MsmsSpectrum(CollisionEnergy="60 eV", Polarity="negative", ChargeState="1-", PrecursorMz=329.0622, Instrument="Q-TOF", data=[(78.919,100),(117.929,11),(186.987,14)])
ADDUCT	[M-H]-
NEUTRAL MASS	330.0691
FORMULA	C12H19BrN4O2
FRAGMENTS	186.987 C6H8BrN2-, 78.919 Br-
GROUPS	amide; pyrazole; aryl bromide
NAME	3-{[4-bromo-3-(propan-2-yl)-1H-pyrazol-5-yl]formamido}-3-methylbutanamide
SMILES	CC(C)c1n[nH]c(C(=O)NC(C)(C)CC(N)=O)c1Br
